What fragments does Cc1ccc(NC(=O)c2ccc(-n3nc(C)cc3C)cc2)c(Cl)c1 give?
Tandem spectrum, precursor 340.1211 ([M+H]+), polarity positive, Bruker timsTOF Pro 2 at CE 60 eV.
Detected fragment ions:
High (over 30%): 77.039 [C6H5+]	103.054	113.016 [C6H6Cl+]	117.058 [C8H7N+]	130.066	140.027 [C7H7ClN+]	171.092 [C11H11N2+]	172.100 [C11H12N2+]
